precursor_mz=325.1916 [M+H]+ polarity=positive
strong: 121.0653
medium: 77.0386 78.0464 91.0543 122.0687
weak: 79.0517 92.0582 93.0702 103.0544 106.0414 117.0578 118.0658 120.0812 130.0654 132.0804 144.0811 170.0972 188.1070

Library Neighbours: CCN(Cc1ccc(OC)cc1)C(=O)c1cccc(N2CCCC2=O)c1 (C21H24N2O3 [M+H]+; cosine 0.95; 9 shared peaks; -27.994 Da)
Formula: C20H24N2O2
Diagnostic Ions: 121.0653 = methoxybenzyl; 91.0543 = benzyl/tropylium; 77.0386 = phenyl
Groups: lactam; methoxy; secondary amine; benzene ring
Smiles: COc1ccc(CNC(C)c2cccc(N3CCCC3=O)c2)cc1
Instrument: Bruker timsTOF Pro 2
Collision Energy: 60 eV
Ccs: 184.4
